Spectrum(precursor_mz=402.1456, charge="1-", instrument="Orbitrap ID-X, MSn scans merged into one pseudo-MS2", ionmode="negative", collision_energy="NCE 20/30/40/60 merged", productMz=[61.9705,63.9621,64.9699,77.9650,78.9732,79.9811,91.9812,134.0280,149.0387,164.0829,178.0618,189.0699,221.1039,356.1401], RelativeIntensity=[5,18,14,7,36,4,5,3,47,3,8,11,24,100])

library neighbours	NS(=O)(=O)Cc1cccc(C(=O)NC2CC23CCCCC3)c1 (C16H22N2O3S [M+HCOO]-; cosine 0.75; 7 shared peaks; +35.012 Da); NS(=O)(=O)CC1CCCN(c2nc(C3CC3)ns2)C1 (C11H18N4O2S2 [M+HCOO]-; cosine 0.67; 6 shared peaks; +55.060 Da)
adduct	[M+HCOO]-
candidate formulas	C14H23N5O4S (+0.9 ppm), C14H21ClFN7O (-1.7 ppm), C11H24FN5O5S (-2.3 ppm), C7H20F5N9S (-2.4 ppm); 36 CHNOPSFCl formulas within 5 ppm
formula	C14H23N5O4S
rdbe	6
groups	sulfonamide, pyrrolidine, pyrimidine
smiles	Cn1c(=O)cc(N2CCC(NS(=O)(=O)N3CCCC3)C2)n(C)c1=O
